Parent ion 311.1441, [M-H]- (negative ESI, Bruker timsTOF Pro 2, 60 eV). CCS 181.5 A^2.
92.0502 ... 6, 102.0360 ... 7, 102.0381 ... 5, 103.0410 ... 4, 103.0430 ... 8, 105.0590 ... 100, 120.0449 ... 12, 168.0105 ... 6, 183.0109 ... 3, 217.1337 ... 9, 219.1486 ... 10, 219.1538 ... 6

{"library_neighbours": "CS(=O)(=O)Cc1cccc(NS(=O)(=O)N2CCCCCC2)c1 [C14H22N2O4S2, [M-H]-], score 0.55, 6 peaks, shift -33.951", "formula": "C15H24N2O3S", "precursor_ion": "C15H23N2O3S-", "fragments": "219.1486 C13H19N2O-, 217.1337 C13H17N2O-, 105.0590 C7H7N-", "groups": "tertiary amine; aniline nitrogen; sulfonamide; benzene ring; morpholine", "smiles": "CCS(=O)(=O)Nc1cccc(CN2CC(C)OC(C)C2)c1", "name": "N-{3-[(2,6-dimethylmorpholin-4-yl)methyl]phenyl}ethane-1-sulfonamide"}
